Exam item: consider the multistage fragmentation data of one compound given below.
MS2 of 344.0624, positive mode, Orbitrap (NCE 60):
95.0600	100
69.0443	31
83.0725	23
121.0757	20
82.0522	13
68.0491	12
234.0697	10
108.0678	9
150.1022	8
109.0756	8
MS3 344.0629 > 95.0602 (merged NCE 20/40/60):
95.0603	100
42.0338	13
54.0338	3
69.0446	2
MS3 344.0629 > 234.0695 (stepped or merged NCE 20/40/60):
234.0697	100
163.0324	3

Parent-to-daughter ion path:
C14H16ClFN3O2S+ -(C9H9ClFNO2S)-> C5H7N2+
Adduct: [M+H]+
Formula: C14H15ClFN3O2S
Name: 1-(5-chloro-2-fluorobenzenesulfonyl)-3-(1H-imidazol-2-yl)piperidine
Smiles: C1C(c2ncc[nH]2)CCCN1S(=O)(=O)c1cc(Cl)ccc1F
